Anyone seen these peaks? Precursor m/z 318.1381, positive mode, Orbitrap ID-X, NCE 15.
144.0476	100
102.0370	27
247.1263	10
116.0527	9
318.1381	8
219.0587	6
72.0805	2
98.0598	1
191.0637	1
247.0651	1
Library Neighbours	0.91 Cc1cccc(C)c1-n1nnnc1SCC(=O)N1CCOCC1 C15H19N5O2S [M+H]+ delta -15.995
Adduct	[M+H]+
Neutral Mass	317.1310
Formula	C15H19N5OS
Smiles	Cc1ccc(-n2nnnc2SCC(=O)N2CCCC2)cc1C
Name	2-[1-(3,4-dimethylphenyl)tetrazol-5-yl]sulfanyl-1-pyrrolidin-1-ylethanone
